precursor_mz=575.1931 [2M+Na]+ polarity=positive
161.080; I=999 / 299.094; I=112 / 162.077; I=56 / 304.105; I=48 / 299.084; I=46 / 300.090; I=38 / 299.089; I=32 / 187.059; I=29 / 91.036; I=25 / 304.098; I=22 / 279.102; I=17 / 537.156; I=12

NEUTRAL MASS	276.1023
FORMULA	C13H13FN4O2
FRAGMENTS	161.080 C6H10N4Na+
NAME	2-fluoro-6-hydroxy-N-{5H,6H,7H,8H-[1,2,4]triazolo[4,3-a]pyridin-3-yl}benzamide
SMILES	O=C(Nc1nnc2n1CCCC2)c1c(O)cccc1F
INSTRUMENT	Bruker timsTOF Pro 2
COLLISION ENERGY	60 eV
CCS	237.9
